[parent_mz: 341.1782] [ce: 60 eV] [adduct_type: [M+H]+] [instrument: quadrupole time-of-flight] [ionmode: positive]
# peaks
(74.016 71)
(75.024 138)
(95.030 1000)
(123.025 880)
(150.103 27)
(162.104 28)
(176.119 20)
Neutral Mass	340.1699
Precursor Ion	C19H22FN4O+
Fragments	123.025 C7H4FO+, 95.030 C6H4F+
Formula	C19H21FN4O
Rdbe	11
Groups	amide, aniline nitrogen, benzene ring, piperazine, pyrimidine, aryl fluoride
Smiles	O=C(c1ccc(F)cc1)N1CCN(c2ncc3c(n2)CCCC3)CC1
